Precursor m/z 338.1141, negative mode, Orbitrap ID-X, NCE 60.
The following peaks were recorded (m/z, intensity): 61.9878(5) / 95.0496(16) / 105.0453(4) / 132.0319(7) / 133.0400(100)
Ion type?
[M-H]-
Neutral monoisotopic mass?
339.1219
What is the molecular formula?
C18H17N3O4
Assign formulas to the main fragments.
133.0400 C7H5N2O-, 132.0319 C7H4N2O-, 105.0453 C6H5N2-, 95.0496 C6H7O-
2D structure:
COC(=O)c1ccc(C(=O)NCCn2cc(-c3ccco3)cn2)cc1
